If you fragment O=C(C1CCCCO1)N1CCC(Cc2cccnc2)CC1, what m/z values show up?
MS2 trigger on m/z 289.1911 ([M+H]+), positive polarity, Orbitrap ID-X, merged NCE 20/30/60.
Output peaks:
85.065 100
289.191 91
177.139 86
67.054 29
57.070 24
134.096 18
43.018 11
92.049 5
